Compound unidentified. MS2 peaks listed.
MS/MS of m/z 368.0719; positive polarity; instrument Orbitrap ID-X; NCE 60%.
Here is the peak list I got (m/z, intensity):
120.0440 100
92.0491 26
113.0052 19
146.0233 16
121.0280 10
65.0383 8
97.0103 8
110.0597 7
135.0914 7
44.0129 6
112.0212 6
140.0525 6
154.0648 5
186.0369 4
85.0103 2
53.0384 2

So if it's [M+H]+, the molecule itself is 368.0719 - 1.0073 = 367.0646 Da.
65 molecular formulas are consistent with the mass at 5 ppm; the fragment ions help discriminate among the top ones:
C17H18ClNO4S +0.3 ppm, 97%
C15H14FN3O5S +2.2 ppm, 100%
C15H17N3O4S2 -3.9 ppm, 100%
Tied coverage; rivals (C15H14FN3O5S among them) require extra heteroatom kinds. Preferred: C15H17N3O4S2, -3.9 ppm, RDBE 9.
Key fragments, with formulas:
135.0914 C8H11N2+, loss of C7H7NO4S2
120.0440 C7H6NO+, loss of C8H12N2O3S2
97.0103 C5H5S+, loss of C10H13N3O4S
92.0491 C6H6N+, loss of C9H12N2O4S2
44.0129 CH2NO+, loss of C14H16N2O3S2
Each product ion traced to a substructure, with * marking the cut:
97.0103 *Cc1ccc(*)s1
92.0491 *Nc1ccc(*)cc1
Solution: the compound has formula C15H17N3O4S2 and SMILES CCNC(=O)c1ccc(NC(=O)Cc2ccc(S(N)(=O)=O)s2)cc1.
